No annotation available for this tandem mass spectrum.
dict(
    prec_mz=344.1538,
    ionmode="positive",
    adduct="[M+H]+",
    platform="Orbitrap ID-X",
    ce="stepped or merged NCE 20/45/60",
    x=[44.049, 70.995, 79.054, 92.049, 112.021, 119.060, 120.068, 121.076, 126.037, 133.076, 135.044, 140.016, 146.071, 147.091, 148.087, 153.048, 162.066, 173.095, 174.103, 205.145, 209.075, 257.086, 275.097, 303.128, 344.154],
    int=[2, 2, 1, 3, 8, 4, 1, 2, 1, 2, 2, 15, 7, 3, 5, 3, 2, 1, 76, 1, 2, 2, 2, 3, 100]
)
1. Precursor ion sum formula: C17H22N5OS+
2. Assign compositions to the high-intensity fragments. 174.103 C10H12N3+, 153.048 C7H9N2S+, 148.087 C8H10N3+, 146.071 C8H8N3+, 140.016 C6H6NOS+, 119.060 C7H7N2+, 112.021 C5H6NS+
3. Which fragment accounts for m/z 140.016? C6H6NOS+
4. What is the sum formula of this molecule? C17H21N5OS
5. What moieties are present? amide; thiazole
6. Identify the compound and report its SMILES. C(=O)(c1sc(C)nc1C)N(C)C1CN(c2cc3c(nn2)CCC3)C1
7. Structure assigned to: N-(1-{5H,6H,7H-cyclopenta[c]pyridazin-3-yl}azetidin-3-yl)-N,2,4-trimethyl-1,3-thiazole-5-carboxamide
